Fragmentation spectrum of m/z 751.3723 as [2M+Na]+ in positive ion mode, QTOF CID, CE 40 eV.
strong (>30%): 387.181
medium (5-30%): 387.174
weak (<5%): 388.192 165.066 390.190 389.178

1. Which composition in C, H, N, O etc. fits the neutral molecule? C18H25FN4O3
2. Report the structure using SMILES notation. CCN(C)C(=O)CNC(=O)N1CCC(C(=O)Nc2ccc(F)cc2)CC1
